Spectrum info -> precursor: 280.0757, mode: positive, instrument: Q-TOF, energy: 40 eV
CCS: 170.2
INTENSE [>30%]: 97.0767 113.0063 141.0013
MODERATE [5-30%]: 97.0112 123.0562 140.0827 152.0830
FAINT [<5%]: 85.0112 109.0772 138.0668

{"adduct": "[M+H]+", "neutral_mass": "279.0678", "candidate_formulas": "C12H13N3O3S (+2.4 ppm), C8H12F2N5O2P (-4.5 ppm), C15H9F4N (+4.7 ppm), C11H16Cl2FN3 (-7.6 ppm); 39 CHNOPSFCl formulas within 10 ppm", "formula": "C12H13N3O3S", "fragments": "141.0013 C6H5O2S+, 140.0827 C6H10N3O+, 113.0063 C5H5OS+, 97.0767 C5H9N2+, 97.0112 C5H5S+", "smiles": "C(NC(=O)c1cc(C)nn1C)c1ccc(C(=O)O)s1"}
